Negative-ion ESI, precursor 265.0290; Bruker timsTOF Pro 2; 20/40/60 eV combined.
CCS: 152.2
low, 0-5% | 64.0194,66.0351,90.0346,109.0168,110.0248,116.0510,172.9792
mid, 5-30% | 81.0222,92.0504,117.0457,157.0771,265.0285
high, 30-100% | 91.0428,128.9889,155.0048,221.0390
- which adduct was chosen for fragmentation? [M-H]-
- What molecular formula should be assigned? C11H10N2O4S
- In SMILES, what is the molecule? O=C(O)c1cc(S(=O)(=O)Nc2ccccc2)c[nH]1
